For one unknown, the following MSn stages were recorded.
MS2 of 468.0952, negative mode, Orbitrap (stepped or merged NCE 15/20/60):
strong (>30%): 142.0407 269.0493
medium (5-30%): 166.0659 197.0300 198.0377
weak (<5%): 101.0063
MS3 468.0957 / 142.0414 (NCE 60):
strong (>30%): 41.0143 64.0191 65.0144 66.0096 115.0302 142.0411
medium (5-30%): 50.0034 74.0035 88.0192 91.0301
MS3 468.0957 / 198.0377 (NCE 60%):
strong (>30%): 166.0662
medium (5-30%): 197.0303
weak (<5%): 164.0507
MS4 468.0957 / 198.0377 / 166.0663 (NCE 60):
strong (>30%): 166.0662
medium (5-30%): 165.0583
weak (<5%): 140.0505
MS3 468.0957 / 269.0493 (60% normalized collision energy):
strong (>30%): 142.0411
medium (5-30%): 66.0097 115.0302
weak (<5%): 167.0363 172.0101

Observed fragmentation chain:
C25H18N5OS2-, minus C13H10N4OS gives C12H8NS-, minus S gives C12H8N-
C25H18N5OS2-, minus C12H9NS gives C13H9N4OS-
Identify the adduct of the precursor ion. [M-H]-. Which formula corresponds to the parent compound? C25H19N5OS2. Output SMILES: CCC(Sc1nnc2c(n1)[nH]c1ccccc12)C(=O)N1c2ccccc2Sc2ccccc21. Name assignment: inauhzin.
